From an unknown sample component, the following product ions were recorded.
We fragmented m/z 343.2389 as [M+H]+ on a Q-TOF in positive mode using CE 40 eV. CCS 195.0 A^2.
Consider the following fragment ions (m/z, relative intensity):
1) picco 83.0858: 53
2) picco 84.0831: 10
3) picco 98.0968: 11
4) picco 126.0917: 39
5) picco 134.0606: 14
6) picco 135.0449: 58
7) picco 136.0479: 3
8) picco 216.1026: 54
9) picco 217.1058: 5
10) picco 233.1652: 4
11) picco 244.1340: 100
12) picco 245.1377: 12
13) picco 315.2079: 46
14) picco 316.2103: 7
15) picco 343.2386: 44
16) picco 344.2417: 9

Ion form [M+H]+; neutral M computed as 343.2389 - 1.0073 = 342.2316.
Within 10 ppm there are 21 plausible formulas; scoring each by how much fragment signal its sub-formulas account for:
C14H30N8S +0.6 ppm, 76%
C12H32FN6O2P +2.3 ppm, 63%
C21H30N2O2 +2.6 ppm, 89%
C11H28F2N8O2 +3.8 ppm, 63%
C16H31ClN6 +5.1 ppm, 66%
Result: C21H30N2O2 explains the most MS/MS signal at +2.6 ppm, RDBE 8.
Consistent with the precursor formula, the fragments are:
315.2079 C19H27N2O2+, loss of ethylene (C2H4)
244.1340 C15H18NO2+, loss of C6H13N
216.1026 C13H14NO2+, loss of C8H17N
134.0606 C8H8NO+, loss of C13H23NO
126.0917 C7H12NO+, loss of C14H19NO
98.0968 C6H12N+, loss of C15H19NO2
83.0858 C6H11+, loss of C15H20N2O2
Cleavage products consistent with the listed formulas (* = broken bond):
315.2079 *C1(C(=O)Nc2ccc(C(=O)N3CCCC(C)C3)cc2C)CCC1
244.1340 *C(=O)c1ccc(NC(=O)C2(CC)CCC2)c(C)c1
216.1026 *C(=O)c1ccc(NC(=O)C2(*)CCC2)c(C)c1
98.0968 *N1CCCC(C)C1
Conclusion: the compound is CCC1(C(=O)Nc2ccc(C(=O)N3CCCC(C)C3)cc2C)CCC1, formula C21H30N2O2.
